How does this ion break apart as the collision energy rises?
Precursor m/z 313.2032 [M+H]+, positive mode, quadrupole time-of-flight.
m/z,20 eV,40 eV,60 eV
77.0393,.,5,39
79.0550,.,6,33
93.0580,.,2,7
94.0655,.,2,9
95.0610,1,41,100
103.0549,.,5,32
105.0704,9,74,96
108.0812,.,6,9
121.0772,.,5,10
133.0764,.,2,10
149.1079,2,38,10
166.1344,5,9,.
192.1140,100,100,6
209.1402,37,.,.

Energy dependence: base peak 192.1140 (C10H14N3O+) at low CE -> 95.0610 (C5H7N2+) at high CE.
Fragments	209.1402 C10H17N4O+, 192.1140 C10H14N3O+, 149.1079 C9H13N2+, 121.0772 C7H9N2+, 105.0704 C8H9+, 103.0549 C8H7+, 95.0610 C5H7N2+, 79.0550 C6H7+
Formula	C18H24N4O
Smiles	CC(NC(=O)N1CCC(Cc2cnn(C)c2)C1)c1ccccc1
